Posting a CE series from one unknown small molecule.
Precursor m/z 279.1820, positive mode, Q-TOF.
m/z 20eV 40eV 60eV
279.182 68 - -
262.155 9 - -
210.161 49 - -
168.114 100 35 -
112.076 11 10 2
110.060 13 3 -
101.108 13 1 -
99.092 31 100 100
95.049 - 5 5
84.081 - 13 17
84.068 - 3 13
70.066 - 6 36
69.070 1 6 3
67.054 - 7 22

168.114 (C8H14N3O+) dominates at low energy and 99.092 (C5H11N2+) at high energy.
1. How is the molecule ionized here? [M+H]+
2. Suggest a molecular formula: C14H22N4O2
3. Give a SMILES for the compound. NC1CCCC1C(=O)N1CCN(Cc2ccon2)CC1
